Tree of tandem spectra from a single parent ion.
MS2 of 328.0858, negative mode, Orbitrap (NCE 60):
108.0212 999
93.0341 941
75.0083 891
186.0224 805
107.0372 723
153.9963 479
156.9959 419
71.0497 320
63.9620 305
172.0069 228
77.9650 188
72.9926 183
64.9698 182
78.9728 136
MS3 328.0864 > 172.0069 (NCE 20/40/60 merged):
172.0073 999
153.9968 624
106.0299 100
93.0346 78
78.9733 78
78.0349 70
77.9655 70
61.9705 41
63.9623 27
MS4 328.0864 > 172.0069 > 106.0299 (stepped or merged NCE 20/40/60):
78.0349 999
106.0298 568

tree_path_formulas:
C14H18NO6S- -(C8H12O3)-> C6H6NO3S- -(H2O2S)-> C6H4NO-
Which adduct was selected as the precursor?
[M-H]-
Determine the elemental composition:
C14H19NO6S
Tentative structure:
OC(=O)COC1CCN(S(=O)(=O)c2ccccc2OC)CC1
